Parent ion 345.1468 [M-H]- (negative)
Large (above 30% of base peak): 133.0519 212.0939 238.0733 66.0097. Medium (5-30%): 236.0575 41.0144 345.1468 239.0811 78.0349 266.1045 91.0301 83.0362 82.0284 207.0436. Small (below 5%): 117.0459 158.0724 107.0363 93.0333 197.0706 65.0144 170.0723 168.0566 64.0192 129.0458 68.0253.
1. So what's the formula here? C19H18N6O
2. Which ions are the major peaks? 238.0733 C12H8N5O-; 212.0939 C11H10N5-; 133.0519 C6H5N4-
3. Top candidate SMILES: c12ncnn1C(c1cccnc1)C(C(=O)Nc1ccccc1C)=C(C)N2
4. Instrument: Orbitrap ID-X, MSn scans merged into one pseudo-MS2
5. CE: NCE 20/30/40/60 merged
